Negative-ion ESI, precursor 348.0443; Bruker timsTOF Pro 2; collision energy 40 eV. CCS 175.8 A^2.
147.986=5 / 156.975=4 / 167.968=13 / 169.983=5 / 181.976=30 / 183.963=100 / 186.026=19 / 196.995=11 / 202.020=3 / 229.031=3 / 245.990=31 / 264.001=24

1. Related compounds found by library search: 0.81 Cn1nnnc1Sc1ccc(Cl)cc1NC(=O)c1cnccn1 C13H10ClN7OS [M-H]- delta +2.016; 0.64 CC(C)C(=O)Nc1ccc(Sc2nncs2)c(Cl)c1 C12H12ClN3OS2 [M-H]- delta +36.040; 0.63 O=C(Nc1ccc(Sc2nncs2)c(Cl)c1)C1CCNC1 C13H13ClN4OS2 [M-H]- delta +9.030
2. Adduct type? [M-H]-
3. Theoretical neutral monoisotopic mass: 349.0513
4. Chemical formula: C13H12ClN7OS
5. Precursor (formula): C13H11ClN7OS-
6. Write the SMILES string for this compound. Cn1nccc1C(=O)Nc1cc(Cl)ccc1Sc1nnnn1C
